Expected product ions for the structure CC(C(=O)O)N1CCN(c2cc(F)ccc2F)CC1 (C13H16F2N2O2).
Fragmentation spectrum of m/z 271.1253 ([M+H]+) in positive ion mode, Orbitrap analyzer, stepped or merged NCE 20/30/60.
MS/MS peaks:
|mz|I|label|
|---:|---:|---:|
|225.120|1.00|C12H15F2N2+|
|271.125|0.80|C13H17F2N2O2+|
|156.062|0.35|C8H8F2N+|
|84.081|0.20|C5H10N+|
|140.031|0.18|C7H4F2N+|
|70.065|0.12|C4H8N+|
|196.081|0.08|C10H10F2N2+|
|168.062|0.08|C9H8F2N+|
